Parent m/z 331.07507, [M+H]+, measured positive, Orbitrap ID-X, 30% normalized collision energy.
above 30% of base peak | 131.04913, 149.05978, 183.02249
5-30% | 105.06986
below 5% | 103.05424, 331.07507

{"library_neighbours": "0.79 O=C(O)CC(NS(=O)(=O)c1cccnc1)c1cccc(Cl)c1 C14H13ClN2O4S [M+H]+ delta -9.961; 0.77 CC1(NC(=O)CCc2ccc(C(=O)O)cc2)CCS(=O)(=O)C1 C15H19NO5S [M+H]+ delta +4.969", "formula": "C16H14N2O4S", "rdbe": "11", "smiles": "N#Cc1ccccc1S(=O)(=O)NCCc1cccc(C(=O)O)c1"}
